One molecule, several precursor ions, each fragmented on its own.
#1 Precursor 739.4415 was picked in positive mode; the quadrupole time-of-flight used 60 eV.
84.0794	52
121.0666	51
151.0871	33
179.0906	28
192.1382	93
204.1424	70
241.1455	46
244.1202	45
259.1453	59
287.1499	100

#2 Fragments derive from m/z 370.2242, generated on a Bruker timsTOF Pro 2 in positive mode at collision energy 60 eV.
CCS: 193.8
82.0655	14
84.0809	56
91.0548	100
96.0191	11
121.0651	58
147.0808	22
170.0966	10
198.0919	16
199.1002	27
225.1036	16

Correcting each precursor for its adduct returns 369.2171 from 739.4415 as [2M+H]+; 369.2169 from 370.2242 as [M+H]+.
Question: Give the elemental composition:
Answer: C20H27N5O2
Question: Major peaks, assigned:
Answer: from the [M+H]+ precursor, 199.1002 C11H11N4+, 147.0808 C10H11O+, 121.0651 C8H9O+, 91.0548 C7H7+, 84.0809 C5H10N+
Question: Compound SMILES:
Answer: COc1ccccc1CC1CCCN1C(=O)c1cn(C2CCNCC2)nn1
